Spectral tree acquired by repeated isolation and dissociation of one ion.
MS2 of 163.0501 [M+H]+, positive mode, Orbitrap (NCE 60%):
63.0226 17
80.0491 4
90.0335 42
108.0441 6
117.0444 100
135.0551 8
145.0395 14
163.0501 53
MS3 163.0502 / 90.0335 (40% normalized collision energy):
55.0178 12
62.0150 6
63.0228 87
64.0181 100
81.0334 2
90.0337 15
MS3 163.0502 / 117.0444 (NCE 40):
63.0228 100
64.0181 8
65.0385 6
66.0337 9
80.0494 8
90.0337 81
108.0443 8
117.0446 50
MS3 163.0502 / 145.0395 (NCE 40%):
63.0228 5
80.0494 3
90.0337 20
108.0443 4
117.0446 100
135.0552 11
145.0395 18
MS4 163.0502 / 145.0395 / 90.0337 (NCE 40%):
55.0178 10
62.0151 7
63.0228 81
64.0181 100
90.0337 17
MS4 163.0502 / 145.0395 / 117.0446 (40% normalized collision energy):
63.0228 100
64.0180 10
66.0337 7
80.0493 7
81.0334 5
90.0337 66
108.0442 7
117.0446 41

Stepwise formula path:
C8H7N2O2+, minus CH2O2 gives C7H5N2+
C8H7N2O2+, minus H2O gives C8H5N2O+, minus C2HNO gives C6H4N+
C8H7N2O2+, minus H2O gives C8H5N2O+, minus CO gives C7H5N2+
{"formula": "C8H6N2O2", "smiles": "O=C(O)c1c[nH]c2cccnc12"}
